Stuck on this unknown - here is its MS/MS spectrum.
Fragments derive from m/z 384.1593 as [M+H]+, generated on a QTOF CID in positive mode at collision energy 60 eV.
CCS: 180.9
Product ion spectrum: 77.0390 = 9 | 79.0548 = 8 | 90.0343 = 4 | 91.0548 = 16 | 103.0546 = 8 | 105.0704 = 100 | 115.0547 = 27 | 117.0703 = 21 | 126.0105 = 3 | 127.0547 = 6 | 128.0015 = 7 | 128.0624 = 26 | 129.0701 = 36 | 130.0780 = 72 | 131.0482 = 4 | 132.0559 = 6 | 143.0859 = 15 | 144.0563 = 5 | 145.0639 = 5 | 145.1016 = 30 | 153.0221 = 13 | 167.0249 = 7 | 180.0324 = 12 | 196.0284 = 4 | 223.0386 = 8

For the [M+H]+ case the neutral comes to 384.1593 - 1.0073 = 383.1520 Da.
Accurate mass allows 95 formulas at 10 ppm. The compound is C20H22ClN5O (+1.9 ppm, 12 rings plus double bonds).
What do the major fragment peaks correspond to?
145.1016 C11H13+, loss of C9H10ClN5O
143.0859 C11H11+, loss of C9H12ClN5O
130.0780 C10H10+, loss of C10H13ClN5O
129.0701 C10H9+, loss of C10H14ClN5O
128.0624 C10H8+, loss of C10H15ClN5O
117.0703 C9H9+, loss of C11H14ClN5O
115.0547 C9H7+, loss of C11H16ClN5O
105.0704 C8H9+, loss of C12H14ClN5O
91.0548 C7H7+, loss of C13H16ClN5O; benzyl/tropylium
Assign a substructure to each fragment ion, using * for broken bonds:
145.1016 *CC(C*)Cc1ccc(C)cc1
143.0859 *CC(C*)Cc1ccc(C)cc1
117.0703 *C(*)Cc1ccc(C)cc1
115.0547 *C(*)Cc1ccc(C)cc1
All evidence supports C20H22ClN5O with the connectivity Cc1ccc(CC2CN(C(=O)NCCc3cnc4c(Cl)cnn4c3)C2)cc1.
